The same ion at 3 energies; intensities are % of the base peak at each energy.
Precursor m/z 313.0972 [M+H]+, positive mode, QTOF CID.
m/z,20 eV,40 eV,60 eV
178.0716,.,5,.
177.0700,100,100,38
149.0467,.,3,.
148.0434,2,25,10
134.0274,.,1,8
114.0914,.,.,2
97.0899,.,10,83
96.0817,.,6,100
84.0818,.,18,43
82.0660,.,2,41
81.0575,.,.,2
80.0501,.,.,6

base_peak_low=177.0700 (C6H13N2O2S+); base_peak_high=96.0817 (C6H10N+)
{"fragments": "177.0700 C6H13N2O2S+, 148.0434 C5H10NO2S+, 97.0899 C6H11N+, 96.0817 C6H10N+, 84.0818 C5H10N+, 82.0660 C5H8N+", "formula": "C12H16N4O4S", "smiles": "NS(=O)(=O)C1CCN(Cc2nc(-c3ccco3)no2)CC1"}
